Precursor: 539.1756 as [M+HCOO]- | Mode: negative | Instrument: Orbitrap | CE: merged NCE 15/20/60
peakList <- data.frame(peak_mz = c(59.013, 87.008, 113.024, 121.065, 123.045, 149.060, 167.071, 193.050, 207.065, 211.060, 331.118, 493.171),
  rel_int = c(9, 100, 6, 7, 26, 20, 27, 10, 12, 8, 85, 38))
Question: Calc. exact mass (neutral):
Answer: 494.1788
Question: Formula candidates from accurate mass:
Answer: C14H27F5N10S2 (-1.6 ppm), C24H30O11 (-2.9 ppm), C21H30F3N2O6P (-4.0 ppm), C18H29Cl2F5N6 (+4.7 ppm), C23H30F4O5S (+4.8 ppm); 182 CHNOPSFCl formulas within 5 ppm
Question: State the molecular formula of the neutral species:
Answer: C24H30O11
Question: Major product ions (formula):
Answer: 493.171 C24H29O11-; 331.118 C18H19O6-; 167.071 C9H11O3-; 123.045 C7H7O2-; 87.008 C3H3O3-
Question: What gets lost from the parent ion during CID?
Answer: CH2O2 (formic acid from the adduct) to 493.171
Question: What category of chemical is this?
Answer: Prenol lipids
Question: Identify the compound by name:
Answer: Syringopicroside
Question: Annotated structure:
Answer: CC1C(=O)CC2C(C(=O)OCCc3ccc(O)cc3)=COC(OC3OC(CO)C(O)C(O)C3O)C12
